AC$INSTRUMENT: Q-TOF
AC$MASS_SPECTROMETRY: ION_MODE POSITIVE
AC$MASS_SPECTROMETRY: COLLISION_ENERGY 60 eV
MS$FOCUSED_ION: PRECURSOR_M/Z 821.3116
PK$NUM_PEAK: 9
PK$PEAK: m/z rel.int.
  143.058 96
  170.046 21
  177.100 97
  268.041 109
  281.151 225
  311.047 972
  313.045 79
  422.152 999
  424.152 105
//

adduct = [2M+Na]+
neutral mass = 399.1617
precursor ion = C42H50N6NaO6S2+
fragments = 268.041 C13H11NNaO2S+; 177.100 C8H14N2NaO+; 143.058 C7H8N2Na+
formula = C21H25N3O3S
rdbe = 11
groups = aniline nitrogen; sulfonamide; urea; benzene ring
smiles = O=C(NCc1ccccc1NS(=O)(=O)c1ccccc1)N1CC(CC2CC2)C1
name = N-[(2-benzenesulfonamidophenyl)methyl]-3-(cyclopropylmethyl)azetidine-1-carboxamide
